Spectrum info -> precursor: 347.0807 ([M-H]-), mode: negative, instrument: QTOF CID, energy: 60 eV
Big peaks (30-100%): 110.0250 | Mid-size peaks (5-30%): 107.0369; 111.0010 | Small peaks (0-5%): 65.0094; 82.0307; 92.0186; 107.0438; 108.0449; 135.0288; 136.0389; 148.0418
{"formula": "C17H17ClN2O4", "precursor_ion": "C17H16ClN2O4-", "fragments": "111.0010 C6H4Cl-, 110.0250 C5H4NO2-, 108.0449 C6H6NO-", "smiles": "CN1CCC(NC(=O)c2cc(C(=O)O)co2)C1c1ccc(Cl)cc1", "name": "rac-5-{[(2R,3S)-2-(4-chlorophenyl)-1-methylpyrrolidin-3-yl]carbamoyl}furan-3-carboxylic acid"}
